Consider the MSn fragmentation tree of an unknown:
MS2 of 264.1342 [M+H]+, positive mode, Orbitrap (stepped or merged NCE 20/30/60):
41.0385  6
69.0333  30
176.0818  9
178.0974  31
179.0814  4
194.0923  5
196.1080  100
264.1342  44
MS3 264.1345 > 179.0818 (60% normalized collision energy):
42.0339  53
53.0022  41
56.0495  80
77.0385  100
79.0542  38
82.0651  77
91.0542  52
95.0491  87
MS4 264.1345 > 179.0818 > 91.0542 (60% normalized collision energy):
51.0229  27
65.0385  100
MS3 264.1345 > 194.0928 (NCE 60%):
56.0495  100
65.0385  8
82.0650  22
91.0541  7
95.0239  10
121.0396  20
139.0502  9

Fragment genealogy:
C13H18N3O3+ -(C4H7NO)-> C9H11N2O2+
C13H18N3O3+ -(C4H6O)-> C9H12N3O2+
FORMULA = C13H17N3O3
SMILES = O=C(O)c1cc(C2CCN(C(=O)C3CC3)CC2)[nH]n1
